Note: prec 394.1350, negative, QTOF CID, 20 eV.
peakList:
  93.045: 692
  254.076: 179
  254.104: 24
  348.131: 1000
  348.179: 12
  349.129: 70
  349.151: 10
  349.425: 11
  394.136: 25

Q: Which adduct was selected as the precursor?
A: [M+HCOO]-
Q: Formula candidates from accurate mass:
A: C20H25Cl2N (+1.1 ppm), C16H20FN5OS (-1.3 ppm), C10H20ClN9O3 (-2.8 ppm), C11H23N7O2S2 (+3.8 ppm), C19H16FN5O (+8.3 ppm); 65 CHNOPSFCl formulas within 10 ppm
Q: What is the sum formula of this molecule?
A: C16H20FN5OS
Q: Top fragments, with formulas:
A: 348.131 C16H19FN5OS-, 93.045 C5H5N2-
Q: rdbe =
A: 9
Q: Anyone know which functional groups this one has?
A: tertiary amine; urea; pyridine; pyrrolidine; thiazole
Q: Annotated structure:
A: C(c1csc(C)n1)N1CC(F)CC1CNC(=O)Nc1cccnc1
